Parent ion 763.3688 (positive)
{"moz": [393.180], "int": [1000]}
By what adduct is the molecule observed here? [2M+Na]+. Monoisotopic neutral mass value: 370.1893. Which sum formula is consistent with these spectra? C21H26N2O4. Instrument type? Bruker timsTOF Pro 2. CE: 40 eV. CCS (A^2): 270.8.
